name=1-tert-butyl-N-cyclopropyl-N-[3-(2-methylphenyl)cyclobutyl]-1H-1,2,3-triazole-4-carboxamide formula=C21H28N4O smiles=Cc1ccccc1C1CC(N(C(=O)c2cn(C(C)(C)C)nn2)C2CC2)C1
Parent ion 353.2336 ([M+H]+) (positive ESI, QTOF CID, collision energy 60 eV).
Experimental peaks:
strong (above 30% of base peak): 91.0554 105.0709 115.0552 117.0708 129.0709 130.0786 | medium (5-30%): 128.0627 145.1019
